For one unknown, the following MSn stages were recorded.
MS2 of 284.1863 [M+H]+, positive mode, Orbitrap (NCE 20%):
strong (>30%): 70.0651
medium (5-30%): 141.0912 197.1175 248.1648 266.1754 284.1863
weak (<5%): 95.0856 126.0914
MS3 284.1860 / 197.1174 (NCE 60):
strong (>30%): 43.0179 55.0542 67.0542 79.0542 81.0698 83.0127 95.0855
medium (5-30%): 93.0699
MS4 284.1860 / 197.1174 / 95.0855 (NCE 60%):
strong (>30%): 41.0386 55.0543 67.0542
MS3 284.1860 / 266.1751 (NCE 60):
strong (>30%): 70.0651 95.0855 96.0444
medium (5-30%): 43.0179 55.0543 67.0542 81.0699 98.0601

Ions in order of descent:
C15H26NO4+, minus C4H9NO gives C11H17O3+, minus C4H6O3 gives C7H11+
C15H26NO4+, minus H2O gives C15H24NO3+
Question: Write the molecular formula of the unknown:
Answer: C15H25NO4
Question: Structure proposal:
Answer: CC(C(=O)CCCCC(O)C(C)O)C(=O)N1C=CCC1
